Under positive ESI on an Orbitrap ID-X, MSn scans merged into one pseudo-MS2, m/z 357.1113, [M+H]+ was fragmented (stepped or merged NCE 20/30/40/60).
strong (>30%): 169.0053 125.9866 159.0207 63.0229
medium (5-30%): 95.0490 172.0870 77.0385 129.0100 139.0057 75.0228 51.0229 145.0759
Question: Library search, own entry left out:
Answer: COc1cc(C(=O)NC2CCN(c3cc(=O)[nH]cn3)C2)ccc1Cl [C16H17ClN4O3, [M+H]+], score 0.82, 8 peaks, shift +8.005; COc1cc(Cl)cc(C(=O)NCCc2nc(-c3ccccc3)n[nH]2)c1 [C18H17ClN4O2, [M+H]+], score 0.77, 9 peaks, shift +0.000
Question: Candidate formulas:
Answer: C18H17ClN4O2 (+0.1 ppm), C18H25ClOS2 (+1.4 ppm), C12H22Cl2F4N2O (-1.4 ppm), C10H21ClN6O4S (+1.9 ppm); 54 CHNOPSFCl formulas within 5 ppm
Question: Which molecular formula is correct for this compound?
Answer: C18H17ClN4O2
Question: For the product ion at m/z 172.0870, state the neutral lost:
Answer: C8H8ClNO2
Question: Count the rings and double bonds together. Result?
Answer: 12
Question: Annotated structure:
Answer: COc1cc(Cl)cc(C(=O)NCCc2cnn(-c3ccccc3)n2)c1
